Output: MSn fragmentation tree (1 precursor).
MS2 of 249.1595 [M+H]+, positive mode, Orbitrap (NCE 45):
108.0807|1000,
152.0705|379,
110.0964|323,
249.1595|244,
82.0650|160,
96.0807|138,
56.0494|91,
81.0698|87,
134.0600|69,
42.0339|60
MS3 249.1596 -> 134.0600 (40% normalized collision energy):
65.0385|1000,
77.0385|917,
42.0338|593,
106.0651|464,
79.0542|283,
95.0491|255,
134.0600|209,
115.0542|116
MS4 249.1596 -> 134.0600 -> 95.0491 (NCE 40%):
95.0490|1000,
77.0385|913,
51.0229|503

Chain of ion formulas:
C14H21N2O2+ -(C6H13NO)-> C8H8NO+ -(C2HN)-> C6H7O+
Q: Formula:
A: C14H20N2O2
Q: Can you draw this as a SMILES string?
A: Cc1cc(C(=O)O)c(C)n1C1CN2CCC1CC2
